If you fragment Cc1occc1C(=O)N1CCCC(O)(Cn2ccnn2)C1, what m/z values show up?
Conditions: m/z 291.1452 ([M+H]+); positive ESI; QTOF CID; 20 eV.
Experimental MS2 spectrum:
      M/Z Intensity     label
=============================
  96.0804         8   C6H10N+
 109.0288       100   C6H5O2+
 165.1139        14  C8H13N4+
 192.1026        14 C11H14NO2+
 204.1020         9 C12H14NO2+
 222.1127         8 C12H16NO3+
 291.1455        17 C14H19N4O3+
CCS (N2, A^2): 162.4
